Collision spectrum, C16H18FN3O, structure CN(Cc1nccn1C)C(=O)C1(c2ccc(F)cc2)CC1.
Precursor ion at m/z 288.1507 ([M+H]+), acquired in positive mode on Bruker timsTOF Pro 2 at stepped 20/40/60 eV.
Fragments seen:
95.061 999
135.061 585 C9H8F+
115.055 349
288.151 326 C16H19FN3O+
109.045 208 C7H6F+
133.045 204 C9H6F+
163.056 26 C10H8FO+
Collision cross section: 165.6
